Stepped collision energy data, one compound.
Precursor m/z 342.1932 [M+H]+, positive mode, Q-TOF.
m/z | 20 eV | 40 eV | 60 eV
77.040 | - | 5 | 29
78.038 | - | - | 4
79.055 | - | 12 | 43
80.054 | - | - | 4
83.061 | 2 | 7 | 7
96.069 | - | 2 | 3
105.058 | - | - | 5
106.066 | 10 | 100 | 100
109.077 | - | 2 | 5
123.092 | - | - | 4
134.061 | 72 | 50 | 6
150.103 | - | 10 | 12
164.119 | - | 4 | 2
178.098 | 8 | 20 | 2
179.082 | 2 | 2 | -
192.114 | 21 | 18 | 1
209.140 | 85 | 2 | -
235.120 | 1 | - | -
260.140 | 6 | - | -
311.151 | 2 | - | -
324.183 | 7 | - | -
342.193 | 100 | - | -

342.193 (C18H24N5O2+) rules the low-energy spectrum, and 106.066 (C7H8N+) rules the high-energy one.
1. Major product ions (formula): 209.140 C10H17N4O+; 192.114 C10H14N3O+; 178.098 C9H12N3O+; 150.103 C8H12N3+; 134.061 C8H8NO+; 106.066 C7H8N+; 77.040 C6H5+
2. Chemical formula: C18H23N5O2
3. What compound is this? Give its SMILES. CN1C(=O)CCC(NC(=O)c2cc[nH]c2C2CC2)C1c1nccn1C
4. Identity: 2-cyclopropyl-N-[(2R,3R)-1-methyl-2-(1-methyl-1H-imidazol-2-yl)-6-oxopiperidin-3-yl]-1H-pyrrole-3-carboxamide
